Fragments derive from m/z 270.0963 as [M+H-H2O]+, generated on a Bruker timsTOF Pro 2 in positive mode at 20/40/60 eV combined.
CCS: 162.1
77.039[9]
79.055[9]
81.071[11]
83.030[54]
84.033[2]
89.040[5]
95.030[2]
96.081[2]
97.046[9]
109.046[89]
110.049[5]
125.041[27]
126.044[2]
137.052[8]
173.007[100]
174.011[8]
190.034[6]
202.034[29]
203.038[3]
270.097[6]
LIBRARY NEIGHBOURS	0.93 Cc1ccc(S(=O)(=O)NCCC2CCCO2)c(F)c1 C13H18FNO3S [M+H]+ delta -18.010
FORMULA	C13H18FNO3S
FRAGMENTS	202.034 C8H9FNO2S+; 190.034 C7H9FNO2S+; 173.007 C7H6FO2S+; 137.052 C4H11NO2S+; 109.046 C7H6F+; 97.046 C6H6F+; 81.071 C6H9+
DIAGNOSTIC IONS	109.046 = fluorobenzyl
SMILES	Cc1ccc(S(=O)(=O)NCC2CCCC2O)c(F)c1
